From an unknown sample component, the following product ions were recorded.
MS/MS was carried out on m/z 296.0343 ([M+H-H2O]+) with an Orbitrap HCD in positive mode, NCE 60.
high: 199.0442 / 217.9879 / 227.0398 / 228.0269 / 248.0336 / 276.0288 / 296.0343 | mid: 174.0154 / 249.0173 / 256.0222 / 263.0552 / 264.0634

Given [M+H-H2O]+, one obtains M = 296.0343 + 17.0033 = 313.0376 Da.
Mass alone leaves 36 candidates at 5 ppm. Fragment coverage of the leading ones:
C6H14F3N3O4S2 -0.6 ppm, 95%
C11H8F5NO4 +0.8 ppm, 80%
C17H9F2NOS +0.9 ppm, 69%
C14H10F3NO2S -2.7 ppm, 100%
Chosen: C14H10F3NO2S. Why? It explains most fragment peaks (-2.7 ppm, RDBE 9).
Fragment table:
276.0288 C14H8F2NOS+, loss of hydrogen fluoride (FH)
248.0336 C13H8F2NS+, loss of CHFO
228.0269 C13H7FNS+, loss of CH2F2O
227.0398 C13H9NOS+, loss of CF3
199.0442 C12H9NS+, loss of C2F3O
Fragment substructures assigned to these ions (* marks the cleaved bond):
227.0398 *C(=O)c1ccccc1Sc1ccc(*)cc1N
199.0442 *c1ccc(Sc2ccccc2*)c(N)c1
ID: Nc1cc(C(F)(F)F)ccc1Sc1ccccc1C(=O)O  FORMULA: C14H10F3NO2S
